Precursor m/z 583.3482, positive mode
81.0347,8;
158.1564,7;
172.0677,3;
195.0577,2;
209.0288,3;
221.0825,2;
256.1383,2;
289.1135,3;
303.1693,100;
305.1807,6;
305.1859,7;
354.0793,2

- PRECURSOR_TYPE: [2M+Na]+
- Exact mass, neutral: 280.1787
- Formula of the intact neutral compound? C15H24N2O3
- Which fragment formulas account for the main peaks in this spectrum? 81.0347 C5H5O+
- What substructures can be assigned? urea, furan
- SMILES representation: CC(C)(C)C1OCCC1CNC(=O)NCc1ccco1
- Instrument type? Bruker timsTOF Pro 2
- Which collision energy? 60 eV
- CCS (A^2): 233.4
